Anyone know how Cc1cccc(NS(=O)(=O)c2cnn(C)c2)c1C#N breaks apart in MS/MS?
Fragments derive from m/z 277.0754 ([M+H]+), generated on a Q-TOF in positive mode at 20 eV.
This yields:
strong (>30%): 83.0606 [C4H7N2+] 131.0607 [C8H7N2+] 145.0071 [C4H5N2O2S+] 277.0754 [C12H13N4O2S+]
medium (5-30%): 213.1135
weak (<5%): 104.0498 [C7H6N+] 147.0021 [C7H3N2S+] 160.0066
Collision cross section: 160.2
